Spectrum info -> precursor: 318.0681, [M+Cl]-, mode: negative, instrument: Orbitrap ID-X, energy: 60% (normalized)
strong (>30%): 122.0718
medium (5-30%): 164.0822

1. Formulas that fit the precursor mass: C10H19F2N3S2 (-0.5 ppm), C12H17N3O3S (-1.3 ppm), C7H18ClN7OS (+1.7 ppm), C13H10FN7 (+1.9 ppm); 15 CHNOPSFCl formulas within 5 ppm
2. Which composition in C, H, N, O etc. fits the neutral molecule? C12H17N3O3S
3. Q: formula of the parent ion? C12H17ClN3O3S-
4. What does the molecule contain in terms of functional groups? amide; sulfone; pyrazole
5. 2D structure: C1(n2nc(C3CC3)cc2NC(C)=O)CCS(=O)(=O)C1
